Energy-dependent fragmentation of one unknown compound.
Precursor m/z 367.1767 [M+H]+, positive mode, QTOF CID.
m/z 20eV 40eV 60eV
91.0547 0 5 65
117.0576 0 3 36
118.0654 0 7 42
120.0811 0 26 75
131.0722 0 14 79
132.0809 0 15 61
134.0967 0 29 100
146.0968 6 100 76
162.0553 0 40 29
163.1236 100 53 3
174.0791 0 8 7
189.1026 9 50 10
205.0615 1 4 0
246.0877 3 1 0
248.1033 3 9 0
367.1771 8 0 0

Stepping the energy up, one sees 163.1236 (C10H15N2+) lose its lead to 134.0967 (C9H12N+).
- MolecularFormula: C20H22N4O3
- What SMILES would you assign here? c1ccc2c(c1)N(C)CCN(C(=O)NCCn1c(=O)oc3ccccc31)C2
